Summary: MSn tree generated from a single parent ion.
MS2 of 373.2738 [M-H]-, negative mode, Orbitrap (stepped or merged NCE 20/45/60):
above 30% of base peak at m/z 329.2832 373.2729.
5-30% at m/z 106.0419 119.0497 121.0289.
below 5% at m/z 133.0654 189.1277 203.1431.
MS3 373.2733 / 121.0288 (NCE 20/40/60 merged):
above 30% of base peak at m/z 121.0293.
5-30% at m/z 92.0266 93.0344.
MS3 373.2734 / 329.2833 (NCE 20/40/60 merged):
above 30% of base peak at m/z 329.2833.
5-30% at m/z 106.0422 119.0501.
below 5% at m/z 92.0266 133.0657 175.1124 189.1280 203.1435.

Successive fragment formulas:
C24H37O3-, minus C17H32O gives C7H5O2-
C24H37O3-, minus CO2 gives C23H37O-
- Composition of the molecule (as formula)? C24H38O3
- NPClassifier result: Polyketides; Aromatic polyketides
- Structure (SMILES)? CCCCCCC=CCCCCCCCCCc1cccc(O)c1C(=O)O
- What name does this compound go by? Ginkgolic acid C17:1
